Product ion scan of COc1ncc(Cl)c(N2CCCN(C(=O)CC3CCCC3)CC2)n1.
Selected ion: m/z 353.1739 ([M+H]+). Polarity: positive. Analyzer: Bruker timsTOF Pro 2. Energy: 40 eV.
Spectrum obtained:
mz,intensity
83.0860,138
84.0809,47
172.0279,217
186.0439,553
194.1549,131
200.0593,961
215.0705,94
243.1017,999
